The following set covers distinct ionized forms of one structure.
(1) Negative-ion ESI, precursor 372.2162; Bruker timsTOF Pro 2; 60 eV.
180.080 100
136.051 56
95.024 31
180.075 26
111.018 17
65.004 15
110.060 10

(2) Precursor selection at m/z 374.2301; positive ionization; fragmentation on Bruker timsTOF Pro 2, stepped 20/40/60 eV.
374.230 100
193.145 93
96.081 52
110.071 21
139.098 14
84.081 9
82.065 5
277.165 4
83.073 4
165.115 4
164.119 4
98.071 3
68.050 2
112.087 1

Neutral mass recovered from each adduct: 373.2235 from 372.2162 as [M-H]-, 373.2228 from 374.2301 as [M+H]+.
1. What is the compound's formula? C18H27N7O2
2. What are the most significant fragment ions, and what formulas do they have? from the [M-H]- precursor, 136.051 C6H6N3O-, 95.024 C4H3N2O-
3. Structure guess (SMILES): CCc1nc(CN2CCCC(n3ncc(N4CCOCC4)cc3=O)C2)n[nH]1
